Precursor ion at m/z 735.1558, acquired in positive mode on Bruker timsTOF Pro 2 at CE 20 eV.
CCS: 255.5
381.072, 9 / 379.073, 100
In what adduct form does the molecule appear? [2M+Na]+. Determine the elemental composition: C18H16N2O4S. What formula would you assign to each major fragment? 379.073 C18H16N2NaO4S+.
